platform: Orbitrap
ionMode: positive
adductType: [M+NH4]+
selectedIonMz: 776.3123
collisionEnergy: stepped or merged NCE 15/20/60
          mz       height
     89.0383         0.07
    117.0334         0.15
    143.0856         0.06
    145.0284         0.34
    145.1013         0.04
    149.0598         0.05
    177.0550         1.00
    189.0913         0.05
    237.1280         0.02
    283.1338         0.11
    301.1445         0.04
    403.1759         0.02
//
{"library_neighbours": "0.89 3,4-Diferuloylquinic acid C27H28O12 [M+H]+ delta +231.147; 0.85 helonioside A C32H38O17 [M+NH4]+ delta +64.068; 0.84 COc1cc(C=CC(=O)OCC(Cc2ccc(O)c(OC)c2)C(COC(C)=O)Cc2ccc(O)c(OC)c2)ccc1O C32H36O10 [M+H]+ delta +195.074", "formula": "C38H46O16", "precursor_ion": "C38H50NO16+", "class": "Organooxygen compounds / Carbohydrates and carbohydrate conjugates", "smiles": "C1(=O)OC(c2ccoc2)CC2(C)C1CCC1C(OC(=O)C=Cc3ccc(OC4OC(CO)C(O)C(O)C4O)c(OC)c3)CC(OC(C)=O)C(OC(C)=O)C12"}
